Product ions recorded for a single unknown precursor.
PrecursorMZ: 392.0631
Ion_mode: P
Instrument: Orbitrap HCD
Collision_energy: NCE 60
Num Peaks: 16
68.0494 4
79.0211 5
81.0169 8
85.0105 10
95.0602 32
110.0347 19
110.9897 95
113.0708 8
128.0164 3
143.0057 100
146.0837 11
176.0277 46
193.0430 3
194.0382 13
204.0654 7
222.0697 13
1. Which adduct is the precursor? [M+H]+
2. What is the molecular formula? C18H15ClFN3O2S
3. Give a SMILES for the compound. O=C(Cc1c(F)cccc1Cl)N1CCC(c2noc(-c3ccsc3)n2)C1
